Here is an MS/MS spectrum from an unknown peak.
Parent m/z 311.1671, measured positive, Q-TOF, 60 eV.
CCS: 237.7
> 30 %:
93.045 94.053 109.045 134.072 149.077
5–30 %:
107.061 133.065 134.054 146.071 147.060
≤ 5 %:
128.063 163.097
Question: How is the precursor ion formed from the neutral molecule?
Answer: [M+H]+
Question: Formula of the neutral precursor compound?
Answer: C18H19FN4
Question: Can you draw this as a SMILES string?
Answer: c1cc2c(cc1F)C(NCCc1nnc3ccccn13)CCC2
